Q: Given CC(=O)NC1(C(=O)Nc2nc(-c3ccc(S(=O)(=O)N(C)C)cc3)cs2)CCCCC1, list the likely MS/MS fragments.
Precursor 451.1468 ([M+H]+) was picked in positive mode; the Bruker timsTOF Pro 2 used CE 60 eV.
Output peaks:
81.0711 54
98.0972 988
108.0120 55
134.0191 99
140.1079 51
175.0332 148
176.0411 999
200.0414 22
202.0205 32
284.0529 135
308.0531 28
